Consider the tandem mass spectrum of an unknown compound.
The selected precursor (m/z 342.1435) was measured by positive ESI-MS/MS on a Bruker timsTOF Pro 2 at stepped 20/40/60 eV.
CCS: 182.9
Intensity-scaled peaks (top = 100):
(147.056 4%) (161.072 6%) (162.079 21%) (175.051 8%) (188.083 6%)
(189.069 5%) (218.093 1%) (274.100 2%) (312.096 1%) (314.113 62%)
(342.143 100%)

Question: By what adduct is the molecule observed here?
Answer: [M+H]+
Question: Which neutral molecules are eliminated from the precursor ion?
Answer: C2H4 (ethylene) to 314.113
Question: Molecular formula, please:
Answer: C16H18F3N3O2
Question: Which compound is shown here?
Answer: 2-(dimethylamino)-N-{[1-(trifluoromethyl)cyclobutyl]methyl}-1,3-benzoxazole-5-carboxamide
Question: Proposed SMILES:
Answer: c1c(C(=O)NCC2(C(F)(F)F)CCC2)ccc2oc(N(C)C)nc12
